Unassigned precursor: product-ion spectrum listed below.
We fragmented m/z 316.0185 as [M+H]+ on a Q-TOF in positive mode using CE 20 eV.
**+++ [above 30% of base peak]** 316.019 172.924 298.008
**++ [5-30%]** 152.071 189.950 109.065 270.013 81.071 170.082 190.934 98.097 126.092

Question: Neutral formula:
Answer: C12H14BrNO4
Question: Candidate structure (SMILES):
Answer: CC1CCC(C(=O)O)CN1C(=O)c1occc1Br
Question: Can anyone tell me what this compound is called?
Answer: 1-(3-bromofuran-2-carbonyl)-6-methylpiperidine-3-carboxylic acid
